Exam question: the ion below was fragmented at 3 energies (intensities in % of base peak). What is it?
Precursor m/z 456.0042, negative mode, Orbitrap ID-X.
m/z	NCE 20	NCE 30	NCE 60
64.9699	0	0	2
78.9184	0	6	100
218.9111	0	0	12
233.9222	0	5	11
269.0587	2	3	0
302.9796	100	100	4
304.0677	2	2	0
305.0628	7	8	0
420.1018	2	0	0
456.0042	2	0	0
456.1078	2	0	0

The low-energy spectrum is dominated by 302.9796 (C10H12BrN2O2S-), the high-energy spectrum by 78.9184 (Br-).
ADDUCT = [M-H]-
FRAGMENTS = 302.9796 C10H12BrN2O2S-, 233.9222 C6H5BrNO2S-, 218.9111 C6H4BrO2S-, 78.9184 Br-
FORMULA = C17H20BrN3O3S2
SMILES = CC(NC(=O)N1CCN(S(=O)(=O)c2cccc(Br)c2)CC1)c1cccs1
